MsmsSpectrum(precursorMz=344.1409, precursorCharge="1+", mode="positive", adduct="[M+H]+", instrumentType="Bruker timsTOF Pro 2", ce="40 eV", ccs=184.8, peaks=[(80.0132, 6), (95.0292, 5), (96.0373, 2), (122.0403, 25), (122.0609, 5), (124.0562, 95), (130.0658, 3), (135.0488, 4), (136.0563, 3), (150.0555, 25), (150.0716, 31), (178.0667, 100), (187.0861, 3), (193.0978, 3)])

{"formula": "C18H18FN3O3", "groups": "amide; lactam; benzene ring; aryl fluoride", "smiles": "O=C(NC1CCN(c2ccc(F)cc2)C1=O)c1onc2c1CCCC2", "name": "N-[1-(4-fluorophenyl)-2-oxopyrrolidin-3-yl]-4,5,6,7-tetrahydro-2,1-benzoxazole-3-carboxamide"}
